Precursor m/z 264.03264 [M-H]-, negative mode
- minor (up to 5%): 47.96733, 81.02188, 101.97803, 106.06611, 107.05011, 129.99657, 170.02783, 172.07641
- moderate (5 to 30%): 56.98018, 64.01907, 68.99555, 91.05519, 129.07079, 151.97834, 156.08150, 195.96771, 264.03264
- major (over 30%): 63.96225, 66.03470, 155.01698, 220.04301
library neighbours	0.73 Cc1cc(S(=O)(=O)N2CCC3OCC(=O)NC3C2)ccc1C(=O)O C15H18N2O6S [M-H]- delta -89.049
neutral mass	265.0409
formula	C12H11NO4S
fragments	220.04301 C11H10NO2S-, 155.01698 C7H7O2S-, 63.96225 O2S-
smiles	Cc1ccc(S(=O)(=O)n2ccc(C(=O)O)c2)cc1
instrument	Orbitrap ID-X, MSn scans merged into one pseudo-MS2
collision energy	stepped or merged NCE 15/20/40/60
